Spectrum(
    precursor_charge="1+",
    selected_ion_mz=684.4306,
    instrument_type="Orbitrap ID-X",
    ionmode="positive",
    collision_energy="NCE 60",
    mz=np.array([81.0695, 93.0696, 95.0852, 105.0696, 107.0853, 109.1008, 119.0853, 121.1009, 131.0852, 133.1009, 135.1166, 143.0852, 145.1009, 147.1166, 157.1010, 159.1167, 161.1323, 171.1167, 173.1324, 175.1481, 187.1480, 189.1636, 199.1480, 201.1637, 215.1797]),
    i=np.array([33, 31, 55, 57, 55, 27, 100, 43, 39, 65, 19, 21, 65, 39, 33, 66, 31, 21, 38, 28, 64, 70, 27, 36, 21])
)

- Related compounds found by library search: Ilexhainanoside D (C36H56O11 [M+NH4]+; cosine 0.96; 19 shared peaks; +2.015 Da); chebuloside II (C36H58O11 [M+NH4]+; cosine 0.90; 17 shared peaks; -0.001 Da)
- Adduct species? [M+NH4]+
- Formula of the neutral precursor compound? C36H58O11
- Precursor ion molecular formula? C36H62NO11+
- Natural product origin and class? Terpenoids; Triterpenoids
- Exam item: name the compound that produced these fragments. 3-(Hexopyranosyloxy)-2,6,23-trihydroxyolean-12-en-28-oic acid
- SMILES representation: CC1(C)CCC2(C(=O)O)CCC3(C)C(=CCC4C5(C)CC(O)C(OC6OC(CO)C(O)C(O)C6O)C(C)(CO)C5C(O)CC43C)C2C1
